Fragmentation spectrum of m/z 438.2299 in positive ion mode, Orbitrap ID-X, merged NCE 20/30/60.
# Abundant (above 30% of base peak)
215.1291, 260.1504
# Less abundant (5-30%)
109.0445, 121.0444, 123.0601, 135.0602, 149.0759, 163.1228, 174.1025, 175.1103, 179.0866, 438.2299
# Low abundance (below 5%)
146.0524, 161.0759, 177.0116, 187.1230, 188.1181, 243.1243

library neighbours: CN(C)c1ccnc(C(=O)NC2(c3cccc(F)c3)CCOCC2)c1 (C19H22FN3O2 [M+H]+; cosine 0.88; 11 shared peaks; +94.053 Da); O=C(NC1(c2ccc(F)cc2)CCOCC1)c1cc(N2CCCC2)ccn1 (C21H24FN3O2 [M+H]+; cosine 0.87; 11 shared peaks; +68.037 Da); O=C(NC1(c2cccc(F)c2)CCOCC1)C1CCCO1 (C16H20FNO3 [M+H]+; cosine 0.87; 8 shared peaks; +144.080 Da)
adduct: [M+H]+
candidate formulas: C24H28FN5O2 (-0.2 ppm), C21H32ClF4N3 (+1.2 ppm), C21H37F2NO2S2 (-1.7 ppm), C19H29ClFN9 (+1.8 ppm), C20H36FNO6S (-4.8 ppm); 49 CHNOPSFCl formulas within 5 ppm
formula: C24H28FN5O2
smiles: Cc1cc(C)nc(-n2nc(C)c(CC(=O)NC3(c4ccc(F)cc4)CCOCC3)c2C)n1
